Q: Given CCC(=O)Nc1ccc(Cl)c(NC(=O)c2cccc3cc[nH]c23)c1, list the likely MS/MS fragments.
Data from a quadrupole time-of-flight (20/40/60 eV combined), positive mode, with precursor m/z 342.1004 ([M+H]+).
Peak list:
peak_mz int label
89.0391 7
116.0498 61 C8H6N+
118.0655 6 C8H8N+
144.0450 100 C9H6NO+
324.0905 2 C18H15ClN3O+
342.1005 2 C18H17ClN3O2+
